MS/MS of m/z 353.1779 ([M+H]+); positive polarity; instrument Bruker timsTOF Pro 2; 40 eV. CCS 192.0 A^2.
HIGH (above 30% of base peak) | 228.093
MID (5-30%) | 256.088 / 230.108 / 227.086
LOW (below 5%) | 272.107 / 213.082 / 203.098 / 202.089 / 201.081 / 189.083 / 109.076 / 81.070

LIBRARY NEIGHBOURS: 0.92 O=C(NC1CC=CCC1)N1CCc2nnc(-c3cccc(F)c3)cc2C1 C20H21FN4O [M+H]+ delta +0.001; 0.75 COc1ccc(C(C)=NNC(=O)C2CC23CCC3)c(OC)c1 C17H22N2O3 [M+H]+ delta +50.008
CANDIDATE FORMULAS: C17H22F2N4O2 (-1.3 ppm), C20H21FN4O (+1.9 ppm), C13H29N4O3PS (+2.3 ppm), C23H20N4 (+5.2 ppm), C18H31Cl2FO (-8.4 ppm); 52 CHNOPSFCl formulas within 10 ppm
FORMULA: C20H21FN4O
FRAGMENTS: 256.088 C14H11FN3O+, 230.108 C13H13FN3+, 228.093 C13H11FN3+
GROUPS: urea; benzene ring; aryl fluoride
SMILES: O=C(NC1CC=CCC1)N1CCc2nnc(-c3ccc(F)cc3)cc2C1
